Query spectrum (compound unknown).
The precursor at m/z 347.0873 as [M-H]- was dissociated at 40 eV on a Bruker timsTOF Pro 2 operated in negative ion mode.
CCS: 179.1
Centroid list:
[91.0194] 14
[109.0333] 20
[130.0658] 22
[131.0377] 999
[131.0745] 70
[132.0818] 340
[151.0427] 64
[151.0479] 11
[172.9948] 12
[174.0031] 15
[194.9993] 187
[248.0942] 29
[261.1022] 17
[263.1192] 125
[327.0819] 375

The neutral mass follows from [M-H]- as 347.0873 + 1.0073 = 348.0946 Da.
Of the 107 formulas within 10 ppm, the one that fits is C17H17FN2O3S (+0.5 ppm, RDBE 10).
The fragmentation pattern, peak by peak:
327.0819 C17H15N2O3S-, loss of hydrogen fluoride (FH)
194.9993 C8H5NO3S-, loss of C9H11FN
132.0818 C9H10N-, loss of C8H6FNO3S
131.0745 C9H9N-, loss of C8H7FNO3S
131.0377 C8H5NO-, loss of C9H11FNO2S
Fragment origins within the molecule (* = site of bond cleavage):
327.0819 *c1ccc(S(=O)(=O)Nc2ccc3c(c2)CCC3)cc1NC(C)=O
194.9993 *c1ccc(S(*)(=O)=O)cc1NC(C)=O
132.0818 *Nc1ccc2c(c1)CCC2
131.0745 *Nc1ccc2c(c1)CCC2
Identity: N-{5-[(2,3-dihydro-1H-inden-5-yl)sulfamoyl]-2-fluorophenyl}acetamide, C17H17FN2O3S, structure CC(=O)Nc1cc(S(=O)(=O)Nc2ccc3c(c2)CCC3)ccc1F.
